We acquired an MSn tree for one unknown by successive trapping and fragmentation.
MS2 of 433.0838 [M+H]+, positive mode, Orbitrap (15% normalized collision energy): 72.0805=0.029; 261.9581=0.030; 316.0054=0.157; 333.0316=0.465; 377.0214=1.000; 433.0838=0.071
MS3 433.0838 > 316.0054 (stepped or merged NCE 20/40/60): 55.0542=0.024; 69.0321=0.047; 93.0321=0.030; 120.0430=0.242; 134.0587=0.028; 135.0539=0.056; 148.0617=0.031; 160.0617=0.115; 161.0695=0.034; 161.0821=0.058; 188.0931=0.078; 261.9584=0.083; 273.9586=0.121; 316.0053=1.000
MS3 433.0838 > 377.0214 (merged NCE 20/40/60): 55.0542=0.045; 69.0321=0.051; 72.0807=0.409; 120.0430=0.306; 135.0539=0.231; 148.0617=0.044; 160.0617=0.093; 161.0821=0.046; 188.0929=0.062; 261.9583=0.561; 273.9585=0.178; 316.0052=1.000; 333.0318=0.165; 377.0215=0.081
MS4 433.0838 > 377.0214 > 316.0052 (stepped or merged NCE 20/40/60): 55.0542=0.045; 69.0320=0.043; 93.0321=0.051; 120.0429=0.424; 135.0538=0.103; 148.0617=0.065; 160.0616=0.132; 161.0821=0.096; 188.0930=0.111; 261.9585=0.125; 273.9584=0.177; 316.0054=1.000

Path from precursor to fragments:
C14H22IN6O2+ -(C5H11NO2)-> C9H11IN5+
C14H22IN6O2+ -(C4H8)-> C10H14IN6O2+ -(CH3NO2)-> C9H11IN5+
formula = C14H21IN6O2
smiles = CC(C)(C)OC(=O)NCCCCn1nc(I)c2c(N)ncnc21
